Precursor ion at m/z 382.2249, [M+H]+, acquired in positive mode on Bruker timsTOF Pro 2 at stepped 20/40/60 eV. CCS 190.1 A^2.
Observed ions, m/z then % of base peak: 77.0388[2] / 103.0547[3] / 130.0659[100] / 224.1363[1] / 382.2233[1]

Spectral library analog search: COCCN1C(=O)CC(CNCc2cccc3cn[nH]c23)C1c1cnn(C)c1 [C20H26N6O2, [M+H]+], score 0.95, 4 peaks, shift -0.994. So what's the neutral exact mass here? 381.2165. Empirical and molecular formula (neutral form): C21H27N5O2. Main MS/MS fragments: 130.0659 C9H8N+. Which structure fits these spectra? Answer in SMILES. C(NCC1CC(=O)N(CCOC)C1c1cnn(C)c1)c1cccc2cc[nH]c12.
